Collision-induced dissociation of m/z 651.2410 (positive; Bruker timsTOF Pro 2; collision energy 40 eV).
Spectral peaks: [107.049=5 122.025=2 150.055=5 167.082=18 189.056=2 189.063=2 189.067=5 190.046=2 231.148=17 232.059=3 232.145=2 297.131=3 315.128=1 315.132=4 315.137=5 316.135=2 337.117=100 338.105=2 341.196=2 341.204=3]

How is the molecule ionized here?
[2M+Na]+
What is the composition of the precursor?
C34H36N4NaO8+
Peak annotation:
337.117 C17H18N2NaO4+; 167.082 C8H11N2O2+; 150.055 C8H8NO2+; 107.049 C7H7O+
What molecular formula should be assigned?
C17H18N2O4
Translate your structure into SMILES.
CCOc1ncccc1C(=O)NC(CC(=O)O)c1ccccc1
